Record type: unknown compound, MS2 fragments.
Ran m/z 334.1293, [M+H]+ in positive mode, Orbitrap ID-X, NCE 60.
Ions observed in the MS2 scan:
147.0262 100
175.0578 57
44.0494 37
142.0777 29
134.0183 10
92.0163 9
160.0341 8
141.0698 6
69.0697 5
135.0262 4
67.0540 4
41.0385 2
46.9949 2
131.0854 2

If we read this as [M+H]+, the neutral should be 334.1293 - 1.0073 = 333.1220 Da.
With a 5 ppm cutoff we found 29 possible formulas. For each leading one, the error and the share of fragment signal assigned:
C18H23NOS2 -0.2 ppm, 100%
C10H19N7O4S +0.3 ppm, 88%
C15H21F2NO3S +3.0 ppm, 98%
C11H20FN7S2 +4.4 ppm, 95%
C13H18F3N5S -4.4 ppm, 97%
best_formula=C18H23NOS2 ppm_error=-0.2 rdbe=8
Main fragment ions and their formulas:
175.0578 C11H11S+, loss of C7H13NOS
160.0341 C10H8S+, loss of C8H16NOS
147.0262 C9H7S+, loss of C9H17NOS
135.0262 C8H7S+, loss of C10H17NOS
134.0183 C8H6S+, loss of C10H18NOS
92.0163 C2H6NOS+, loss of C16H18S
69.0697 C5H9+, loss of C13H15NOS2
67.0540 C5H7+, loss of C13H17NOS2
44.0494 C2H6N+, loss of C16H18OS2
Bond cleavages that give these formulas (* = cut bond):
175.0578 *C(C)Cc1csc2ccccc12
160.0341 *C(*)Cc1csc2ccccc12
147.0262 *Cc1csc2ccccc12
135.0262 *c1csc2ccccc12
The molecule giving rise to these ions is CC(Cc1csc2ccccc12)NC(=O)CSC1CCCC1 (C18H23NOS2).
